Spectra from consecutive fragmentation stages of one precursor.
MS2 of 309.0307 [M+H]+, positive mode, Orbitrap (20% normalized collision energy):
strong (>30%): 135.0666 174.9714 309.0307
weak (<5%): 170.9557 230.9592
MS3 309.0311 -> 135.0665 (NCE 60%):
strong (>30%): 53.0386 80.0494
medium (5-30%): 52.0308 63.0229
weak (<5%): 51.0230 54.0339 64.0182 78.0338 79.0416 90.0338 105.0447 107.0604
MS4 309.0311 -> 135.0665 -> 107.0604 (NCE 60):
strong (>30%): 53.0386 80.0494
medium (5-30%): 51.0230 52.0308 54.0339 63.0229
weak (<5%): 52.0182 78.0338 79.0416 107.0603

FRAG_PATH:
C13H11Cl2N4O+ -(C7H4Cl2O)-> C6H7N4+ -(N2)-> C6H7N2+
Q: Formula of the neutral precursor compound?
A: C13H10Cl2N4O
Q: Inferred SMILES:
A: c1(CNc2ccc3n[nH]nc3c2)cc(Cl)cc(Cl)c1O
